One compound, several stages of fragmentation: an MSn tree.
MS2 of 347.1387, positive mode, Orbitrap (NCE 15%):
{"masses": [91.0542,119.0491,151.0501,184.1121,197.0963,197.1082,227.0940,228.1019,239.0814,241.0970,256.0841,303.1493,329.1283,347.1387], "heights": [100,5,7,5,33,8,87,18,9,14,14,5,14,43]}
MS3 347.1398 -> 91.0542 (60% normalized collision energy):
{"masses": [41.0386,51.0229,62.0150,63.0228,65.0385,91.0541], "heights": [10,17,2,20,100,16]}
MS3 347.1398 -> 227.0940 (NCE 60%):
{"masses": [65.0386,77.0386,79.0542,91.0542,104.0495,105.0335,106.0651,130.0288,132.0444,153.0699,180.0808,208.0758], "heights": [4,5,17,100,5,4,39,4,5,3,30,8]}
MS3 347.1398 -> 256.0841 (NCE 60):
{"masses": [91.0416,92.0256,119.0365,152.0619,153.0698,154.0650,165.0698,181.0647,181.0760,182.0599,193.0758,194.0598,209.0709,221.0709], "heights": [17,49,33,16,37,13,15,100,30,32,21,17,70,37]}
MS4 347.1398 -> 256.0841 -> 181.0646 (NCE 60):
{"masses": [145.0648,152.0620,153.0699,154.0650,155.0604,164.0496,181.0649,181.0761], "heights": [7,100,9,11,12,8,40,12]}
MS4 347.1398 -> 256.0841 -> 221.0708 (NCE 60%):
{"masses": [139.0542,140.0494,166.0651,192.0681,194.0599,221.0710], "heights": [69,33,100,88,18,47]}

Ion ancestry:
C21H19N2O3+ -(C14H12N2O3)-> C7H7+
C21H19N2O3+ -(C7H7)-> C14H12N2O3+ -(CH3N2O2)-> C13H9O+
C21H19N2O3+ -(C7H7)-> C14H12N2O3+ -(H3O2)-> C14H9N2O+
1. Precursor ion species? [M+H]+
2. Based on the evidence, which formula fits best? C21H18N2O3
3. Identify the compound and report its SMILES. O=C(O)c1ccccc1NN=Cc1ccccc1OCc1ccccc1
